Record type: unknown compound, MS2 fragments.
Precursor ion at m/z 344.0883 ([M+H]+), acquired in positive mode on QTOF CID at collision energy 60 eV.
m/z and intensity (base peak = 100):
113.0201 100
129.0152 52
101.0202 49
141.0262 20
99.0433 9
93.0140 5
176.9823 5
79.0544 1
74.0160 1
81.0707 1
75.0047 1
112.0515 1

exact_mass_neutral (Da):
343.0802
Which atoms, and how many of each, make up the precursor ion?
C14H16F2N3O3S+
Annotated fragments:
176.9823 C6H3F2O2S+, 113.0201 C6H3F2+, 93.0140 C6H2F+
Loss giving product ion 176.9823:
C8H13N3O
Formula:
C14H15F2N3O3S
Translate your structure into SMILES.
c1cc(F)c(S(=O)(=O)Nc2nnc(CC3CCCC3)o2)c(F)c1
